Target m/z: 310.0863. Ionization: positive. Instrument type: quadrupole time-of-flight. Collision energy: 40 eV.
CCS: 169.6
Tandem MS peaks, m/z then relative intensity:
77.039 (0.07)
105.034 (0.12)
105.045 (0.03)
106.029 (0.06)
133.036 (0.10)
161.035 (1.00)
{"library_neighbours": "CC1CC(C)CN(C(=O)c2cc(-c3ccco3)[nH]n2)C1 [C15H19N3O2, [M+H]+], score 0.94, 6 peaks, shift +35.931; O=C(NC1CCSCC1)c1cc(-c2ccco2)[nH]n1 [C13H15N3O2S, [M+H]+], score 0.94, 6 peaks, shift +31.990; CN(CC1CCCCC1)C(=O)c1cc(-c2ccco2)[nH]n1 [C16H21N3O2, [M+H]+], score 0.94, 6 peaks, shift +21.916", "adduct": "[M+H]+", "neutral_mass": "309.0783", "candidate_formulas": "C7H14F3N3O7 (+2.1 ppm), C13H15N3O4S (+2.3 ppm), C11H17F2N3OS2 (+3.0 ppm), C16H11F4NO (+4.4 ppm), C8H16ClN7O2S (+5.0 ppm); 55 CHNOPSFCl formulas within 10 ppm", "formula": "C13H15N3O4S", "fragments": "161.035 C8H5N2O2+, 105.045 C6H5N2+", "smiles": "O=C(NCC1CCS(=O)(=O)C1)c1cc(-c2ccco2)[nH]n1"}
